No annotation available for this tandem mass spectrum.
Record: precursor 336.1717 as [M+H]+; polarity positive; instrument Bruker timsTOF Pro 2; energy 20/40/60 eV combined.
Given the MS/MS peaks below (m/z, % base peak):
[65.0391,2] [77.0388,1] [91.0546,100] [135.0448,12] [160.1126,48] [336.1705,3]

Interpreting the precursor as [M+H]+ gives M = 336.1717 - 1.0073, i.e. 335.1644 Da.
35 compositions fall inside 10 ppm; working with C20H21N3O2 (+3.1 ppm; RDBE 12).
Fragment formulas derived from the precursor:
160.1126 C11H14N+, loss of C9H8N2O2
91.0546 C7H7+, loss of C13H15N3O2; benzyl/tropylium
Here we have N-benzyl-N-{[5-(4-methoxyphenyl)-1,2,4-oxadiazol-3-yl]methyl}cyclopropanamine, C20H21N3O2, whose SMILES is COc1ccc(-c2nc(CN(Cc3ccccc3)C3CC3)no2)cc1.
